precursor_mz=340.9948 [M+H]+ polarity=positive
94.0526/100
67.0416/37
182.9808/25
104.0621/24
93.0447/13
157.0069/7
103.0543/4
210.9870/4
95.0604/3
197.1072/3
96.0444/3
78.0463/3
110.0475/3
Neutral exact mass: 339.9881
Molecular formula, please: C13H13BrN2O2S
Can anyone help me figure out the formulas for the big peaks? 182.9808 C8H8Br+, 157.0069 C5H5N2O2S+, 104.0621 C8H8+, 103.0543 C8H7+, 95.0604 C5H7N2+, 94.0526 C5H6N2+, 93.0447 C5H5N2+
RDBE: 8
What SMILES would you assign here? n1ccc(NS(=O)(=O)c2cc(C)c(C)cc2Br)cc1
Can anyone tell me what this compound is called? 2-bromo-4,5-dimethyl-N-(4-pyridinyl)benzenesulfonamide
Instrument: Orbitrap ID-X
Which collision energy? 60% (normalized)
